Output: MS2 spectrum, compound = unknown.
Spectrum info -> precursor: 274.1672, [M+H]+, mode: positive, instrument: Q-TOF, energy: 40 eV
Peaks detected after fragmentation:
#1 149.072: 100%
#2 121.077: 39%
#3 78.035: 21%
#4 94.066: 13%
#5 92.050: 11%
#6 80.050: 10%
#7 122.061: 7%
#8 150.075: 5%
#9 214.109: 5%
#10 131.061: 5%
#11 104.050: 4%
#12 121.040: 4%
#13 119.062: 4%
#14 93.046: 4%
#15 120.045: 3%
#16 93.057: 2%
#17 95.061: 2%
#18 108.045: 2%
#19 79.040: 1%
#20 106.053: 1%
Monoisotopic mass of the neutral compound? 273.1590. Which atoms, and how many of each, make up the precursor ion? C14H20N5O+. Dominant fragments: 149.072 C8H9N2O+, 121.077 C7H9N2+, 78.035 C5H4N+. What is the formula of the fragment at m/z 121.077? C7H9N2+. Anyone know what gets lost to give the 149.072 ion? C6H11N3. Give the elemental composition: C14H19N5O. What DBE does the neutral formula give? 8. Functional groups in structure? amide; aniline nitrogen; pyridine; pyrazole. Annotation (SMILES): CC(C)n1cc(NC(=O)c2cccnc2N(C)C)cn1.
